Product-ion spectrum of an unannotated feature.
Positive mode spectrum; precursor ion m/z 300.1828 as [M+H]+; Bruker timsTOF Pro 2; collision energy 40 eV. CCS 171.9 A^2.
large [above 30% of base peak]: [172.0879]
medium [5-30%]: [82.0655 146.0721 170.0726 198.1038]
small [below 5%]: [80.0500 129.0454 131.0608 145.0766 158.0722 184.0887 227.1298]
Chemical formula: C16H21N5O. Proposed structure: CNC(=O)CCN1CCN(c2nncc3ccccc23)CC1.
